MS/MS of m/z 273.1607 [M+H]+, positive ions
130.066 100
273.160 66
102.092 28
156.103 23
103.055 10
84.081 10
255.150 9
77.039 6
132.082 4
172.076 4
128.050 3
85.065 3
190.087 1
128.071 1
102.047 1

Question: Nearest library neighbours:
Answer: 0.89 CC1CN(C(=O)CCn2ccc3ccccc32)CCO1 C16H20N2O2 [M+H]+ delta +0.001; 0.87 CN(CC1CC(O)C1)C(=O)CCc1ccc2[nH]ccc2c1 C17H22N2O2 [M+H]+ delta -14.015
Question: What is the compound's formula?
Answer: C16H20N2O2
Question: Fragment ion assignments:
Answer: 255.150 C16H19N2O+, 172.076 C11H10NO+, 156.103 C8H14NO2+, 132.082 C9H10N+, 130.066 C9H8N+, 102.092 C5H12NO+, 84.081 C5H10N+, 77.039 C6H5+
Question: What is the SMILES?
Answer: O=C(CCn1ccc2ccccc21)N1CCCC1CO
Question: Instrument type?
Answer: Bruker timsTOF Pro 2
Question: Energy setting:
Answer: 20/40/60 eV combined
